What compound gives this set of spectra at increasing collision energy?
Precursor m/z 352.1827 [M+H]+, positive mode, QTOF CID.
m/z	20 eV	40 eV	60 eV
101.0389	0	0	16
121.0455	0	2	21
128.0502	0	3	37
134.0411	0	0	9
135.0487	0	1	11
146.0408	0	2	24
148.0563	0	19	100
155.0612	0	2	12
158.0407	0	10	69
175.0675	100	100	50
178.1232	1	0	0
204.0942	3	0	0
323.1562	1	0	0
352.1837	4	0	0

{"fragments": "175.0675 C10H8FN2+, 158.0407 C10H5FN+, 146.0408 C9H5FN+, 101.0389 C8H5+", "formula": "C21H22FN3O", "smiles": "Fc1ccccc1-c1n[nH]cc1CNCC1CCOC1c1ccccc1"}
